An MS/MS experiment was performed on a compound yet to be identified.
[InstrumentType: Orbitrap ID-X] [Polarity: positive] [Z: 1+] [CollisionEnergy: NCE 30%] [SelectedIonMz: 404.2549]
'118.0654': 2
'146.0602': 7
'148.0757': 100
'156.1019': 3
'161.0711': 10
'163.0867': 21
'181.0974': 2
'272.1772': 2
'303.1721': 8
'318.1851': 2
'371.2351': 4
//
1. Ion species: [M+H]+
2. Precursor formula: C22H34N3O4+
3. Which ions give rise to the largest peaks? 303.1721 C17H23N2O3+, 163.0867 C9H11N2O+, 161.0711 C9H9N2O+, 148.0757 C9H10NO+, 146.0602 C9H8NO+
4. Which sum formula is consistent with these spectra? C22H33N3O4
5. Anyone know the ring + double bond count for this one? 8
6. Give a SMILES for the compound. C1CCCC(C(NCc2ccc(CCC(=O)NO)nc2)C(=O)OC2CCCC2)C1
7. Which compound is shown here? HDAC-IN-3
